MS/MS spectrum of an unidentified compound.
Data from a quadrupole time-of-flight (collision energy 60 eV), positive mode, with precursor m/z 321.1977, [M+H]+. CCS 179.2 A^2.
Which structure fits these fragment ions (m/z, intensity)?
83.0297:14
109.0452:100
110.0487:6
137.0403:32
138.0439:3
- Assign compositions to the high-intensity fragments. 137.0403 C8H6FO+, 109.0452 C7H6F+
- Suggest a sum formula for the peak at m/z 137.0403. C8H6FO+
- Loss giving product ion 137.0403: C10H20N2O
- Is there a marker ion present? 109.0452 = fluorobenzyl
- Which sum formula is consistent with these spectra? C18H25FN2O2
- Substructures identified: amide; primary amine; benzene ring; piperidine; aryl fluoride
- Top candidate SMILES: Cc1c(F)cccc1C(=O)N1CCC(C2CC(N)CCO2)CC1
- Assigned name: 2-[1-(3-fluoro-2-methylbenzoyl)piperidin-4-yl]oxan-4-amine
